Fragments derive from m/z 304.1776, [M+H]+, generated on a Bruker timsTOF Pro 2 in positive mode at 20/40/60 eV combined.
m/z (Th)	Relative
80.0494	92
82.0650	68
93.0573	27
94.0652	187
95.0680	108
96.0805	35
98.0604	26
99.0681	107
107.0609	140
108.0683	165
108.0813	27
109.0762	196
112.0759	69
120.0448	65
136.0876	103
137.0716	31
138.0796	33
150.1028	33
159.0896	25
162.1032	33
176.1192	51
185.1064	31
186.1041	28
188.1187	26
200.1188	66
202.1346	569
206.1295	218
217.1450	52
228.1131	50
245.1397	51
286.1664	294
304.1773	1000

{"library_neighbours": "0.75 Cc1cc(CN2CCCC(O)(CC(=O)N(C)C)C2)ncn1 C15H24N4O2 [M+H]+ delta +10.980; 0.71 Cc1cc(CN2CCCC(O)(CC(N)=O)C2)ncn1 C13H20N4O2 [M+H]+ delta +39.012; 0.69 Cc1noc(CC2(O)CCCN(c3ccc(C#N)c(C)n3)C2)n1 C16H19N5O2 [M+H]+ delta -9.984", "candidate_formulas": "C15H21N5O2 (+2.6 ppm), C13H26N3O3P (-2.8 ppm), C12H25N5O2S (-8.5 ppm); 14 CHNOPSFCl formulas within 10 ppm", "formula": "C15H21N5O2", "fragments": "286.1664 C15H20N5O+, 206.1295 C11H16N3O+, 202.1346 C12H16N3+, 109.0762 C6H9N2+, 94.0652 C6H8N+", "rdbe": "8", "smiles": "Cc1cnc(CN2CCCC(O)(Cc3nc(C)no3)C2)nc1"}
